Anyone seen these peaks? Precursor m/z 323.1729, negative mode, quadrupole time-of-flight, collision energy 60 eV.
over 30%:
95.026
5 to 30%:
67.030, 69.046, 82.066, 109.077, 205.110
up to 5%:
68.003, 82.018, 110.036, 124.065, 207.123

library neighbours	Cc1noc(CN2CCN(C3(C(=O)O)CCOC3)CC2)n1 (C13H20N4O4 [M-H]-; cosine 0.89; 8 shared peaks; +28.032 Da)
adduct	[M-H]-
candidate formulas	C15H24N4O4 (+1.3 ppm), C15H32O3S2 (+2.7 ppm), C17H31Cl2F (+4.6 ppm), C13H29FN4S2 (-4.9 ppm), C15H25ClN6 (-8.5 ppm); 27 CHNOPSFCl formulas within 10 ppm
formula	C15H24N4O4
fragments	95.026 C4H3N2O-, 69.046 C3H5N2-, 67.030 C3H3N2-
name	3-{4-[(3-propyl-1,2,4-oxadiazol-5-yl)methyl]piperazin-1-yl}oxolane-3-carboxylic acid
smiles	CCCc1noc(CN2CCN(C3(C(=O)O)CCOC3)CC2)n1
